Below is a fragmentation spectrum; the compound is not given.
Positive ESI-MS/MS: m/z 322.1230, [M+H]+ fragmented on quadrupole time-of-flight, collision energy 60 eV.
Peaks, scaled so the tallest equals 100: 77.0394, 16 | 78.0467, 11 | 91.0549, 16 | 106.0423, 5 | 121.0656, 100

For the [M+H]+ case the neutral comes to 322.1230 - 1.0073 = 321.1157 Da.
Of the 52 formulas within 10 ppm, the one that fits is C15H19N3O3S (+3.1 ppm, RDBE 8).
Taking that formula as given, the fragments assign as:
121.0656 C8H9O+, loss of C7H11N3O2S; methoxybenzyl
91.0549 C7H7+, loss of C8H13N3O3S; benzyl/tropylium
78.0467 C6H6+, loss of C9H14N3O3S
77.0394 C6H5+, loss of C9H15N3O3S; phenyl
Which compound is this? N-[(4-methoxyphenyl)methyl]-5H,6H,7H,8H-imidazo[1,2-a]pyridine-2-sulfonamide, C15H19N3O3S, SMILES COc1ccc(CNS(=O)(=O)c2cn3c(n2)CCCC3)cc1.
Similar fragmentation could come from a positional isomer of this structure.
